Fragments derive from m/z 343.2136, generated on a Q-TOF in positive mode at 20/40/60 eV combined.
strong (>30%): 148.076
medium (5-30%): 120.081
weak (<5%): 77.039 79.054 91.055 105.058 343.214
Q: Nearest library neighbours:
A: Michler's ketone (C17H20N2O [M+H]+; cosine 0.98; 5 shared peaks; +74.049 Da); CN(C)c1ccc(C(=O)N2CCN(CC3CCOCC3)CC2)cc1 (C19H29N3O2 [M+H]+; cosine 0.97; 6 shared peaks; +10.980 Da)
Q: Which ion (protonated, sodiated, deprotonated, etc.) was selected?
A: [M+H]+
Q: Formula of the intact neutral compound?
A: C19H26N4O2
Q: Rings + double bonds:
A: 9
Q: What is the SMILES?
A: Cc1cc(CN2CCCN(C(=O)c3ccc(N(C)C)cc3)CC2)no1
